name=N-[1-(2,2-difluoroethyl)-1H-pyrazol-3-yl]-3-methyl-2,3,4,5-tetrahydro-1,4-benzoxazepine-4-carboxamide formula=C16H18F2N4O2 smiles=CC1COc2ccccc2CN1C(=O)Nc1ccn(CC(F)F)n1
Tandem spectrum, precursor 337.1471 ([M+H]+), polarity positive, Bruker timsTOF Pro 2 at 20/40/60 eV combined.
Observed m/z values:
> (77.0392,3%)
> (91.0546,6%)
> (106.0407,2%)
> (107.0496,13%)
> (119.0860,7%)
> (147.0807,19%)
> (148.0790,2%)
> (153.0576,6%)
> (154.0426,6%)
> (160.0685,4%)
> (164.1074,45%)
> (173.0639,25%)
> (174.0492,17%)
> (190.0865,29%)
> (231.1054,100%)
> (337.1473,50%)
